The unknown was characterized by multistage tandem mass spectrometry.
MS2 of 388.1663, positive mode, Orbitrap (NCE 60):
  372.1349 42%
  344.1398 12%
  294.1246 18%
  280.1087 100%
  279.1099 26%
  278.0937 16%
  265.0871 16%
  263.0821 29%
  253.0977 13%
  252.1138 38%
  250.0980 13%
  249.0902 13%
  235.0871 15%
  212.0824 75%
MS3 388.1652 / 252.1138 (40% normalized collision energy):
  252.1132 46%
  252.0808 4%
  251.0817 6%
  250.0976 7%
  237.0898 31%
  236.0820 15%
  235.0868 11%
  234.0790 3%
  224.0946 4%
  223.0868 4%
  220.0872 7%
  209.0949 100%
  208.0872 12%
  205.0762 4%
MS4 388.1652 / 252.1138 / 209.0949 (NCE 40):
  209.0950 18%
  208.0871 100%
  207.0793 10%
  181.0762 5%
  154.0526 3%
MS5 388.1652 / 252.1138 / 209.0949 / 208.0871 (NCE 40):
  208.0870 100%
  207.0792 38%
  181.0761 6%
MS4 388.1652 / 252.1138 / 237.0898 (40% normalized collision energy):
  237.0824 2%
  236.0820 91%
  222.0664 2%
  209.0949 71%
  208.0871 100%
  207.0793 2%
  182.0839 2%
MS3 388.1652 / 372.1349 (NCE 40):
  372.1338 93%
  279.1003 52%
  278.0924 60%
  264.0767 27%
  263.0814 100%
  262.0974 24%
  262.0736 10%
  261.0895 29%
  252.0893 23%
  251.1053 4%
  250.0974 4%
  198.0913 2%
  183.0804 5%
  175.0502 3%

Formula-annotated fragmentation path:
C23H22N3O3+, minus C8H8O2 gives C15H14N3O+, minus CH3 gives C14H11N3O+
C23H22N3O3+, minus CH4 gives C22H18N3O3+
Question: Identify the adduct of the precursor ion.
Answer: [M+H]+
Question: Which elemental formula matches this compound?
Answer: C23H21N3O3
Question: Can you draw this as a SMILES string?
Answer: COc1cc2ncnc(Nc3ccc(Oc4ccccc4)cc3C)c2cc1OC
Question: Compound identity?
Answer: APS-2-79
